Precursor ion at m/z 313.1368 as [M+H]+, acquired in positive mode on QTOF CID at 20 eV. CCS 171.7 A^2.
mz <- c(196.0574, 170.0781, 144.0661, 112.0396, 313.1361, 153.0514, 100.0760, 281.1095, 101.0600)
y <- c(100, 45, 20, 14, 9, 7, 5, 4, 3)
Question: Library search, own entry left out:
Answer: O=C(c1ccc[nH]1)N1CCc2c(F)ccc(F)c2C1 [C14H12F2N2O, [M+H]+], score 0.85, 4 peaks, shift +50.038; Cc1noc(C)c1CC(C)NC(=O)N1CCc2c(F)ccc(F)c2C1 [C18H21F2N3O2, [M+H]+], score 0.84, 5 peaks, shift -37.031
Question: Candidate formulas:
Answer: C15H18F2N2O3 (+3.1 ppm), C10H19ClF2N6O (+5.9 ppm), C17H25ClOS (-6.2 ppm), C10H16F4N6O (-8.5 ppm), C14H26ClFO2S (-9.9 ppm); 42 CHNOPSFCl formulas within 10 ppm
Question: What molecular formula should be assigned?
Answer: C15H18F2N2O3
Question: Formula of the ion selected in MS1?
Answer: C15H19F2N2O3+
Question: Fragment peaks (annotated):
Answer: 281.1095 C14H15F2N2O2+; 196.0574 C10H8F2NO+; 170.0781 C9H10F2N+; 153.0514 C9H7F2+; 144.0661 C6H10NO3+; 112.0396 C5H6NO2+; 101.0600 C5H9O2+; 100.0760 C5H10NO+
Question: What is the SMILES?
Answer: COC(=O)CCCNC(=O)N1CCc2c(F)ccc(F)c2C1
